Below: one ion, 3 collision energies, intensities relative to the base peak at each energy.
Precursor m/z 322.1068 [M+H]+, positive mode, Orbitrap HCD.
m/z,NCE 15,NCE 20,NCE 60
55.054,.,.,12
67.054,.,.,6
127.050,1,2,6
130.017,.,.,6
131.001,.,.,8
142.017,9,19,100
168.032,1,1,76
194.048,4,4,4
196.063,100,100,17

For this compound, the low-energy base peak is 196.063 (C9H11ClN3+) and the high-energy base peak is 142.017 (C5H5ClN3+).
1. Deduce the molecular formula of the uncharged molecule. C14H16ClN5O2
2. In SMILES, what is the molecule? COc1cnc(OC2CCN(c3ncc(Cl)cn3)CC2)nc1
3. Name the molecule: 5-chloro-2-{4-[(5-methoxypyrimidin-2-yl)oxy]piperidin-1-yl}pyrimidine
